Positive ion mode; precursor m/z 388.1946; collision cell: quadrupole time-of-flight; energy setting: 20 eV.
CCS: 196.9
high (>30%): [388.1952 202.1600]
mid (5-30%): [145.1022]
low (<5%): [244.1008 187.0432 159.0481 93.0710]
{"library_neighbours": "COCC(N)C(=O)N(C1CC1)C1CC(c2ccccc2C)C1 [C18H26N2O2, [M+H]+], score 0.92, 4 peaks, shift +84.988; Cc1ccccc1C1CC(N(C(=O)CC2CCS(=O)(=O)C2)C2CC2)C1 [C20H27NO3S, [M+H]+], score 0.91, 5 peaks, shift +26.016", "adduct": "[M+H]+", "formula": "C22H29NO3S", "precursor_ion": "C22H30NO3S+", "smiles": "Cc1ccccc1C1CC(N(C(=O)C2CC23CCS(=O)(=O)CC3)C2CC2)C1", "name": "N-cyclopropyl-N-[3-(2-methylphenyl)cyclobutyl]-6,6-dioxo-6lambda6-thiaspiro[2.5]octane-1-carboxamide"}
